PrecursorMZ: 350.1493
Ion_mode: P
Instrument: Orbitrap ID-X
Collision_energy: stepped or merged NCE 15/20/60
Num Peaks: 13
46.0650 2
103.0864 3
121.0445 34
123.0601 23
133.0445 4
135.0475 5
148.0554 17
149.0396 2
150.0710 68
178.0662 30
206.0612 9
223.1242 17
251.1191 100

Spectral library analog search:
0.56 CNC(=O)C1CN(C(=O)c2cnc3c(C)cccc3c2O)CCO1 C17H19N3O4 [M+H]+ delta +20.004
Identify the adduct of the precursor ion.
[M+H]+
Predicted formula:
C15H19F4N3O2
Which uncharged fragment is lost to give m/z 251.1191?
C2H4F3N
Rings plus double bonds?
6
SMILES:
CCNC(=O)CNC(=O)C(NCC(F)(F)F)c1ccc(F)cc1C
